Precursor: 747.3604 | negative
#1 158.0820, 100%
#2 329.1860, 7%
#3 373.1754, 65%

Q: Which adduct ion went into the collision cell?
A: [2M-H]-
Q: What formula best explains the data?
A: C20H26N2O5
Q: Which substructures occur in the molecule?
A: carboxylic acid; amide; lactam; benzene ring
Q: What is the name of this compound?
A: 2-{1-[1-(3,4-dimethylphenyl)-2-oxopyrrolidin-3-yl]-N-(oxan-4-yl)formamido}acetic acid
Q: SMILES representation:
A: Cc1ccc(N2CCC(C(=O)N(CC(=O)O)C3CCOCC3)C2=O)cc1C
Q: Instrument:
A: Bruker timsTOF Pro 2
Q: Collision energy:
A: 40 eV
Q: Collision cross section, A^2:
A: 277.9
